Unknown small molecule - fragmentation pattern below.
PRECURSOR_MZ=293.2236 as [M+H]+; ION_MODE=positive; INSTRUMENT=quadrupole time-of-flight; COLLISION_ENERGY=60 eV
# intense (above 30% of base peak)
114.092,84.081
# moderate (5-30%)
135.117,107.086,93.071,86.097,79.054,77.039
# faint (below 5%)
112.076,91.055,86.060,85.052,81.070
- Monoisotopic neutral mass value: 292.2151
- Lost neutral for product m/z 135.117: C7H14N2O2
- Determine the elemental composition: C17H28N2O2
- Degree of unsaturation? 5
- Compound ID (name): N-(adamantan-2-yl)-4-ethylmorpholine-3-carboxamide
- Please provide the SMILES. CCN1CCOCC1C(=O)NC1C2CC3CC(C2)CC1C3
